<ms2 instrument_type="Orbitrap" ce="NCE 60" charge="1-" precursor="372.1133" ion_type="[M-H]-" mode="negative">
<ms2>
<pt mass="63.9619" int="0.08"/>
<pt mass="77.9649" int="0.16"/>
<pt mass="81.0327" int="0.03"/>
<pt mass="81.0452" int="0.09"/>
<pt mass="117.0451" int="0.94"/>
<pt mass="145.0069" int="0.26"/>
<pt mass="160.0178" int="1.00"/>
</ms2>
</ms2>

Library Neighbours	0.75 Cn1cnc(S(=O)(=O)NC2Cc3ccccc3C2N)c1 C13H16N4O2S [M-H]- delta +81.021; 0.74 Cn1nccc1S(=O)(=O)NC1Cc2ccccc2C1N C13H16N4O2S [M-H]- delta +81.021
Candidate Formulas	C17H19N5O3S (-0.8 ppm), C17H16F5N3O (-2.1 ppm), C25H15N3O (-2.5 ppm), C13H22ClF2N3O5 (-2.8 ppm); 46 CHNOPSFCl formulas within 5 ppm
Formula	C17H19N5O3S
Smiles	C(#N)c1cccc(NC(=O)C2CCN(S(=O)(=O)c3cn(C)cn3)CC2)c1
